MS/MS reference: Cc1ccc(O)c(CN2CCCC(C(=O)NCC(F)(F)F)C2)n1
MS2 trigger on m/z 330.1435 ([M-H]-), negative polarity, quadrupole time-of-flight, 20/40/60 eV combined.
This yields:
209.090 100 C8H12F3N2O-
330.143 41 C15H19F3N3O2-
189.084 12
121.078 7 C7H9N2-
149.072 5 C8H9N2O-
169.078 5 C8H10FN2O-
68.995 4 CF3-
CCS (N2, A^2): 182.3
